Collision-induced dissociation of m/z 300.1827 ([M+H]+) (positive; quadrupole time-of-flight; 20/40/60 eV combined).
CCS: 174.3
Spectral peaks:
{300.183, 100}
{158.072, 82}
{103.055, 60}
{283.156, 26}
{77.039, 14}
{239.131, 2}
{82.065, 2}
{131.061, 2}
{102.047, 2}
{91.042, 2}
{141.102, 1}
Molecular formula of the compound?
C16H21N5O
What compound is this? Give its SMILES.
NC(=O)CC1CCN(Cc2cnn(-c3ccccc3)n2)CC1
